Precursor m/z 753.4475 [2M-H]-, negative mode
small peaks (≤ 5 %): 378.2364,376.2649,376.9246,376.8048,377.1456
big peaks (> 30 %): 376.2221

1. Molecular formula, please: C21H29F2N3O
2. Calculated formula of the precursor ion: C42H57F4N6O2-
3. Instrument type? Bruker timsTOF Pro 2
4. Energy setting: 20 eV
5. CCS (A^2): 265.9
